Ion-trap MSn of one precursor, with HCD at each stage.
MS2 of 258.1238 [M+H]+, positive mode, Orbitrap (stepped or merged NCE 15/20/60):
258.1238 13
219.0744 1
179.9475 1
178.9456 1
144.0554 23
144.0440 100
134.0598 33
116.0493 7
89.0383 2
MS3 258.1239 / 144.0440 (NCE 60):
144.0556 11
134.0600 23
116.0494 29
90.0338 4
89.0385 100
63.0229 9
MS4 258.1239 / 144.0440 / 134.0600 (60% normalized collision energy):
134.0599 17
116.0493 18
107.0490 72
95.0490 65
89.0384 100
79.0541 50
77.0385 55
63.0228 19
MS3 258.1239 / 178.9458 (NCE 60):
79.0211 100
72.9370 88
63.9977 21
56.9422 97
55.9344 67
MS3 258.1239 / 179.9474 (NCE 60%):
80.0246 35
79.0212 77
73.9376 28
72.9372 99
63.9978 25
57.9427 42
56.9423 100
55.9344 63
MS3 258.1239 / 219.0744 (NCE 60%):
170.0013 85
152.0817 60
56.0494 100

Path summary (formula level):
C14H16N3O2+, minus C5H10N2O gives C9H6NO+
1. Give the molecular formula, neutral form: C14H15N3O2
2. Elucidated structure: C(=O)(c1ccc2[nH]ccc2c1)N1CCC(C(N)=O)C1
